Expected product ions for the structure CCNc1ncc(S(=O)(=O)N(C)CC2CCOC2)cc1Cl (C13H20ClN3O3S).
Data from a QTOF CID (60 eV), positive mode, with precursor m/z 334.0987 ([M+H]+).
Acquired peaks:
111.996:6 114.011:7[C5H5ClN+] 119.061:9 126.011:5 127.019:6 141.022:5[C6H6ClN2+] 153.023:24[C7H6ClN2+] 154.030:100 171.033:8 181.054:6 234.010:7[C7H9ClN3O2S+] 262.043:12[C9H13ClN3O2S+]
Collision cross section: 175.5
